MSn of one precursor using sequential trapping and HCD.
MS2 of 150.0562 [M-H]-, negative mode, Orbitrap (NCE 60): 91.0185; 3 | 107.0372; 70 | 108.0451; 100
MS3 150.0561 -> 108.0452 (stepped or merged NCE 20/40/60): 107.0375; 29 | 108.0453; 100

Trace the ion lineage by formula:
C8H8NO2- -(C2H2O)-> C6H6NO-
Chemical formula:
C8H9NO2
Compound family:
Benzene and substituted derivatives / Anilides
Biosynthetic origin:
Alkaloids > Anthranilic acid alkaloids
Compound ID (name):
2-Acetamidophenol
In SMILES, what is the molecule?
CC(=O)Nc1ccccc1O
